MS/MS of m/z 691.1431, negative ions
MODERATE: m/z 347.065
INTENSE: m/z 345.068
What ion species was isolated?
[2M-H]-
Mass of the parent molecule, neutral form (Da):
346.0754
Which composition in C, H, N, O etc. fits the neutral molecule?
C14H19ClN2O4S
Which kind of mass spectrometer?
Bruker timsTOF Pro 2
Which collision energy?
20 eV
Collision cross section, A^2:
234.9
